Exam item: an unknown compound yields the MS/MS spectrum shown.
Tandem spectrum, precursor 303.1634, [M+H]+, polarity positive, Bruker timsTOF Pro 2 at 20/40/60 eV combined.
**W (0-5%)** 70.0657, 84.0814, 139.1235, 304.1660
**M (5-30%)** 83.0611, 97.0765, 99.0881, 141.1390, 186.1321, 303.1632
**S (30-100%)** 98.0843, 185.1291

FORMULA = C13H20F2N4O2
SMILES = OC(=O)C(CC)N1CCN(Cc2nccn2C(F)F)CC1
